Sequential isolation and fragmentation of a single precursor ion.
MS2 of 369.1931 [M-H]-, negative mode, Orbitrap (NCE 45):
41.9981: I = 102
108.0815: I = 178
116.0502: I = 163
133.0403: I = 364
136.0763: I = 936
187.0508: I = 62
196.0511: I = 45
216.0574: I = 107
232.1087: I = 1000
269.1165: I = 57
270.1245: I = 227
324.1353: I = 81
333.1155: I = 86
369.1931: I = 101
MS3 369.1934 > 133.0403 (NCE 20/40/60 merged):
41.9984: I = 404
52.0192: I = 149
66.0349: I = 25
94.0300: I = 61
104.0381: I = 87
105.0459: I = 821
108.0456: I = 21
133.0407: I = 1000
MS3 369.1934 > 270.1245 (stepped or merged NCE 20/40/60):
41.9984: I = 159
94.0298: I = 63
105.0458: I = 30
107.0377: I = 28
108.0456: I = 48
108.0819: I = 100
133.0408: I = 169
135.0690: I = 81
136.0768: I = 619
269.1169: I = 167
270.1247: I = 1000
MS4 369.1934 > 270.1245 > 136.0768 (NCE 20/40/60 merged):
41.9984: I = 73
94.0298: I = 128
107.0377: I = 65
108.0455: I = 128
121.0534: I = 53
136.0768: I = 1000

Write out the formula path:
C20H25N4O3- -(C13H20N2O2)-> C7H5N2O-
C20H25N4O3- -(C5H9NO)-> C15H16N3O2- -(C7H6N2O)-> C8H10NO-
1. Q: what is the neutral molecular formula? C20H26N4O3
2. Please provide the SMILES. O=C(CCN(C)C)Nc1ccc(NC(=O)c2cc(C(C)C)[nH]c(=O)c2)cc1
